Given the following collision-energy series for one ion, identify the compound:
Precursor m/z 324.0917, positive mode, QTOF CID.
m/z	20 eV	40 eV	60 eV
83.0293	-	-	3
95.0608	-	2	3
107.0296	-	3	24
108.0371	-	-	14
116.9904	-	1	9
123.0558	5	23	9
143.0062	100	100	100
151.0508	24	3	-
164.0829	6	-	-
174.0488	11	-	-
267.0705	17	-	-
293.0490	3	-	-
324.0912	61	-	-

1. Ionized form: [M+H]+
2. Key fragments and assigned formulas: 174.0488 C8H10ClFN+, 151.0508 C7H7N2O2+, 143.0062 C7H5ClF+, 123.0558 C6H7N2O+, 108.0371 C7H5F+, 107.0296 C7H4F+
3. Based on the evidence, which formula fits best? C15H15ClFN3O2
4. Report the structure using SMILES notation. Cc1nc(C(=O)N(C)Cc2ccc(Cl)c(F)c2)c(=O)[nH]c1C
